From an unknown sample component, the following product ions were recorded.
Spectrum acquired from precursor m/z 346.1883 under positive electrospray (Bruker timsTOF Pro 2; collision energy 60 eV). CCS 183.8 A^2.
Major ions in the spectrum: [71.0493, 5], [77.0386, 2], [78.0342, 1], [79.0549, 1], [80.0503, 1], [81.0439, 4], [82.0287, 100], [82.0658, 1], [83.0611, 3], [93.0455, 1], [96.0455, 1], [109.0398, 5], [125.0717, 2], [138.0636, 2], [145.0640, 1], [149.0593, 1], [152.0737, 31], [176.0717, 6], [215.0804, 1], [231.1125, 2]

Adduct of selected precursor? [M+H]+
Determine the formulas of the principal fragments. 176.0717 C10H10NO2+; 109.0398 C5H5N2O+; 82.0287 C4H4NO+
Going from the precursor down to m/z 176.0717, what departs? C7H14N4O
Provide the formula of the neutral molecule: C17H23N5O3
How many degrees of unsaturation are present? 9
Functional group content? amide; methoxy; aniline nitrogen; piperazine; pyrimidine
Proposed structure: COc1ccnc(N2CCN(C(=O)c3c(C)noc3C(C)C)CC2)n1
Molecule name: 4-methoxy-2-{4-[3-methyl-5-(propan-2-yl)-1,2-oxazole-4-carbonyl]piperazin-1-yl}pyrimidine
